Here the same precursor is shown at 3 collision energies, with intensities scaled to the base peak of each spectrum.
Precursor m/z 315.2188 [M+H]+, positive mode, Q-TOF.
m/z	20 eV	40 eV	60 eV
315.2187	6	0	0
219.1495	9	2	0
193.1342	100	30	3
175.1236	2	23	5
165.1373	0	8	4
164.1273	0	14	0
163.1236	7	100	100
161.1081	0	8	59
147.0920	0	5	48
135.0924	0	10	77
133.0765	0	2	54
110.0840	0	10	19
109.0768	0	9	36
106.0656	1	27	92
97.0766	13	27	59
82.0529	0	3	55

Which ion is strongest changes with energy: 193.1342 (C11H17N2O+) at the low end, 163.1236 (C10H15N2+) at the high end.
Fragments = 193.1342 C11H17N2O+; 175.1236 C11H15N2+; 163.1236 C10H15N2+; 161.1081 C10H13N2+; 147.0920 C9H11N2+; 135.0924 C8H11N2+; 133.0765 C8H9N2+; 110.0840 C6H10N2+
Formula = C18H26N4O
Smiles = CCn1ccnc1C(NCc1cnccc1C)C1CCOCC1
Name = [(1-ethyl-1H-imidazol-2-yl)(oxan-4-yl)methyl][(4-methylpyridin-3-yl)methyl]amine
